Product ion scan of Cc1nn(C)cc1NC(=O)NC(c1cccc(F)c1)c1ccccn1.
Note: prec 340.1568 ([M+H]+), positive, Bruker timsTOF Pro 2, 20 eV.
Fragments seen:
112.087,7 = C5H10N3+; 138.067,3 = C6H8N3O+; 186.072,100 = C12H9FN+; 203.098,27 = C12H12FN2+; 229.078,21 = C13H10FN2O+;
340.157,2 = C18H19FN5O+
